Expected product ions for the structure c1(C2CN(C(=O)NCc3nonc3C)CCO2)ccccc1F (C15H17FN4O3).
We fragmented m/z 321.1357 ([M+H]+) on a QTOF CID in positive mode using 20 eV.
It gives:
321.136 25 C15H18FN4O3+; 303.125 2 C15H16FN4O2+; 264.115 2; 237.104 4 C12H14FN2O2+; 208.078 18 C11H11FNO2+; 182.099 100 C10H13FNO+; 180.083 4 C10H11FNO+; 164.088 7 C10H11FN+
